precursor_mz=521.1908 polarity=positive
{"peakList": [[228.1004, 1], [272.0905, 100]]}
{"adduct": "[2M+Na]+", "neutral_mass": "249.1001", "formula": "C13H15NO4", "fragments": "272.0905 C13H15NNaO4+", "smiles": "C1CC1(CC(=O)O)NC(=O)c1cccc(OC)c1", "instrument": "Bruker timsTOF Pro 2", "collision_energy": "stepped 20/40/60 eV", "ccs": "223.4"}
